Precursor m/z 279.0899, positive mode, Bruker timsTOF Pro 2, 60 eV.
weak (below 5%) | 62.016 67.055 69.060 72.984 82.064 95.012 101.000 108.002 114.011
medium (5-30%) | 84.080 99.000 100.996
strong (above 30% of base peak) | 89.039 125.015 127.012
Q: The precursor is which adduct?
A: [M+H-NH3]+
Q: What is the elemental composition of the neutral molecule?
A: C14H18ClN3O2
Q: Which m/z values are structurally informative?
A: 125.015 = chlorobenzyl; 84.080 = tetrahydropyridinium (piperidine type)
Q: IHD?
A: 7
Q: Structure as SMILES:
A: NC(=O)N1CCCC(C(=O)NCc2ccccc2Cl)C1
Q: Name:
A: N3-[(2-chlorophenyl)methyl]piperidine-1,3-dicarboxamide
